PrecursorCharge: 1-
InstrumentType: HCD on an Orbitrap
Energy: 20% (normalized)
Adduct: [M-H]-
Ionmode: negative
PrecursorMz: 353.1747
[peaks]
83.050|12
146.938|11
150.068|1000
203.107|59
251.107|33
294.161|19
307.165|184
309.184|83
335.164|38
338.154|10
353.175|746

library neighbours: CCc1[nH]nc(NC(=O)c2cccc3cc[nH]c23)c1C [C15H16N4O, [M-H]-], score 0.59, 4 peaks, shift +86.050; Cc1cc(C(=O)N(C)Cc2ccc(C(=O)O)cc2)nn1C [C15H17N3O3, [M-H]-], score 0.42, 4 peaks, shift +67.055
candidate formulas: C17H26F4O3 (+0.5 ppm), C16H35O2PS2 (+1.0 ppm), C12H24F2N6O4 (-2.1 ppm), C16H31ClO6 (+3.0 ppm), C22H26O4 (-3.2 ppm); 24 CHNOPSFCl formulas within 5 ppm
formula: C22H26O4
precursor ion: C22H25O4-
